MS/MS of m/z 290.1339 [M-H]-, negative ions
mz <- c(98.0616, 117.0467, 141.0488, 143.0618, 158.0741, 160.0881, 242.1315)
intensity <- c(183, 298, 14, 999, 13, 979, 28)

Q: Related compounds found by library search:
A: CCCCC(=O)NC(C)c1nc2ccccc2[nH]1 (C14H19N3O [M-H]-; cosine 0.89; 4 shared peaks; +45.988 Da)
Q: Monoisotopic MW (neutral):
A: 291.1405
Q: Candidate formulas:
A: C15H21N3OS (+2.2 ppm), C13H23FNO3P (+4.2 ppm), C16H22NO2P (+8.1 ppm); 22 CHNOPSFCl formulas within 10 ppm
Q: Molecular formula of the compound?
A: C15H21N3OS
Q: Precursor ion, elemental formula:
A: C15H20N3OS-
Q: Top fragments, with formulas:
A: 160.0881 C9H10N3-; 143.0618 C9H7N2-; 117.0467 C7H5N2-; 98.0616 C5H8NO-
Q: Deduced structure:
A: CCC(CC(=O)NC(C)c1nc2ccccc2[nH]1)SC
Q: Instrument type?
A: Bruker timsTOF Pro 2
Q: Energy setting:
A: 40 eV
Q: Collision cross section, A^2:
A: 175.6
